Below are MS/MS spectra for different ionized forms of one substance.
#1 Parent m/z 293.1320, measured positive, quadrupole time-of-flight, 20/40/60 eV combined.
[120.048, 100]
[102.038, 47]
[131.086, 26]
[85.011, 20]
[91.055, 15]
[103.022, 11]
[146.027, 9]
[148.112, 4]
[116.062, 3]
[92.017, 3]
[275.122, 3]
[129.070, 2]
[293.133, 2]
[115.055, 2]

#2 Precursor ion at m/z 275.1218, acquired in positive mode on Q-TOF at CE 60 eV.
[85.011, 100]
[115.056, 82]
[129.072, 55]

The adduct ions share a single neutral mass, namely 292.1247 from 293.1320 as [M+H]+, 292.1251 from 275.1218 as [M+H-H2O]+.
FORMULA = C15H20N2O2S
FRAGMENTS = from the [M+H-H2O]+ precursor, 115.056 C9H7+; 85.011 C4H5S+
SMILES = CC1c2ccccc2CC1NC(=O)NC1CCS(=O)C1
